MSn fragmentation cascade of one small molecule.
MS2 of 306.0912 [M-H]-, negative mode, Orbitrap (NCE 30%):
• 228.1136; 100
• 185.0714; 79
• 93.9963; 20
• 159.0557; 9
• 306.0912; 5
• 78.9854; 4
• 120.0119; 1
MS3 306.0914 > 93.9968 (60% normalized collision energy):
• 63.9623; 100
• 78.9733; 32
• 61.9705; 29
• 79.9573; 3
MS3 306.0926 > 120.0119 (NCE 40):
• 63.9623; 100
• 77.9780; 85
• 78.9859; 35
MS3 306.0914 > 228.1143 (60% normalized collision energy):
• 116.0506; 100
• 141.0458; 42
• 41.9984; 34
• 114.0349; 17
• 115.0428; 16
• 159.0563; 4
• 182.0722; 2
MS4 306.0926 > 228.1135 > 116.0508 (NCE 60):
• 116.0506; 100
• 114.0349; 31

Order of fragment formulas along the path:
C14H16N3O3S- -(C13H12N2O)-> CH4NO2S-
C14H16N3O3S- -(C11H10N2O)-> C3H6NO2S-
C14H16N3O3S- -(CH2O2S)-> C13H14N3O- -(C5H8N2O)-> C8H6N-
Which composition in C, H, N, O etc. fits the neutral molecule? C14H17N3O3S. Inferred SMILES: CS(=O)(=O)N1CCN(C(=O)c2cccc3cc[nH]c23)CC1.
